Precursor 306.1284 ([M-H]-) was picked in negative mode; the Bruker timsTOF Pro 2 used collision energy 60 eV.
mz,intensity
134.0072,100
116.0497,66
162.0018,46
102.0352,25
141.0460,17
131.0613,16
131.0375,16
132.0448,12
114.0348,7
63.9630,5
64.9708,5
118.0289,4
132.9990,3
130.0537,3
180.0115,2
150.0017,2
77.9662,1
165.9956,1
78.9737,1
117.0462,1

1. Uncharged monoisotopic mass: 307.1354
2. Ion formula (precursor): C15H20N3O2S-
3. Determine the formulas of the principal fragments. 162.0018 C8H4NOS-; 134.0072 C7H4NS-; 116.0497 C8H6N-; 114.0348 C8H4N-; 102.0352 C7H4N-
4. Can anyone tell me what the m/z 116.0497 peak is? C8H6N-
5. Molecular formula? C15H21N3O2S
6. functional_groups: secondary amine; nitrile; sulfonamide; benzene ring; piperidine
7. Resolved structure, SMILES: C(CC1CCCNC1)NS(=O)(=O)c1cc(C#N)ccc1C
